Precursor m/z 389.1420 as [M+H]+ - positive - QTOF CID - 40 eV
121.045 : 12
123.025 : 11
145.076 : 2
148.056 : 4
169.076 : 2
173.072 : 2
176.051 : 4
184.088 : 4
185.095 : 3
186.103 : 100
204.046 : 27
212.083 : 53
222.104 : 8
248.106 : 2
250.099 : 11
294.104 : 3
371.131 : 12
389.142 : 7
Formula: C22H17FN4O2
Groups: amide, aniline nitrogen, benzene ring, pyridine, aryl fluoride
Smiles: O=C(Cc1coc(-c2ccc(F)cc2)n1)Nc1ccccc1Nc1ccncc1
Name: 2-[2-(4-fluorophenyl)-1,3-oxazol-4-yl]-N-{2-[(pyridin-4-yl)amino]phenyl}acetamide
